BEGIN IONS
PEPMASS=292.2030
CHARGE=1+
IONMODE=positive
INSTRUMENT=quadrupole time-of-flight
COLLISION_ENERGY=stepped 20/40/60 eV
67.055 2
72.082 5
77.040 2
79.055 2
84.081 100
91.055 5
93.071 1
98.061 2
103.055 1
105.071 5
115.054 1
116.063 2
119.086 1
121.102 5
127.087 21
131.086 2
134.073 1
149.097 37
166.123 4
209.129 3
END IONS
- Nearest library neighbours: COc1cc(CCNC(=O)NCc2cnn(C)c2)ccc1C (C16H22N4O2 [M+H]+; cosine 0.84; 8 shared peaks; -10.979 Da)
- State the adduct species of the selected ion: [M+H]+
- Which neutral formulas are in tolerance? C9H25N9S (+1.2 ppm), C15H30ClNO2 (-2.7 ppm), C16H25N3O2 (+3.6 ppm); 9 CHNOPSFCl formulas within 10 ppm
- what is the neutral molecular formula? C16H25N3O2
- Main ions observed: 149.097 C10H13O+; 127.087 C6H11N2O+; 121.102 C9H13+; 105.071 C8H9+; 84.081 C5H10N+
- Substructure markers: 91.055 = benzyl/tropylium
- Ring/double-bond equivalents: 6
- What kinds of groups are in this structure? phenol, primary amine, urea, benzene ring
- Suggested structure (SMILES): Cc1cc(CCNC(=O)NCCC2(N)CC2)cc(C)c1O
